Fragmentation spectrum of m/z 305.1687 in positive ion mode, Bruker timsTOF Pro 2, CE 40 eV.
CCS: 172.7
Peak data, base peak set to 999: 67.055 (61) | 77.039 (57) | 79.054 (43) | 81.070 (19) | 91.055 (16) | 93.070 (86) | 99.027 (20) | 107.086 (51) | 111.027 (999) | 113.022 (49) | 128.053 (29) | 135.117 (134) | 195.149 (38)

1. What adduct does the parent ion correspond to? [M+H]+
2. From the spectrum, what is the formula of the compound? C17H24N2OS
3. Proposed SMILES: c1ccsc1CCNC(=O)NC1CC2CC1C1CCCC21
4. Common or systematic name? 3-[2-(thiophen-2-yl)ethyl]-1-{tricyclo[5.2.1.0,2,6]decan-8-yl}urea
